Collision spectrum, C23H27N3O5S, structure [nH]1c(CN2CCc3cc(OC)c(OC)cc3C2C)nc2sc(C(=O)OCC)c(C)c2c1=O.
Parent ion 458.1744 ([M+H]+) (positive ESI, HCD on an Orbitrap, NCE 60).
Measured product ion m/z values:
| m/z | rel. int. | ion |
|---|---|---|
| 150.0675 | 16 | C9H10O2+ |
| 160.0882 | 74 | C11H12O+ |
| 164.0831 | 13 | C10H12O2+ |
| 165.0909 | 27 | C10H13O2+ |
| 175.0754 | 14 | C11H11O2+ |
| 176.0832 | 38 | C11H12O2+ |
| 178.0990 | 17 | C11H14O2+ |
| 179.1066 | 11 | C11H15O2+ |
| 190.0991 | 23 | C12H14O2+ |
| 191.1067 | 100 | C12H15O2+ |
| 192.1020 | 30 | C11H14NO2+ |
| 207.1259 | 12 | C12H17NO2+ |
| 220.1337 | 68 | C13H18NO2+ |
| 223.0175 | 20 |  |
| 224.0378 | 39 |  |
| 241.0280 | 13 |  |
| 242.0488 | 13 |  |
| 251.0489 | 81 |  |
| 269.0594 | 16 |  |
| 280.0758 | 21 |  |
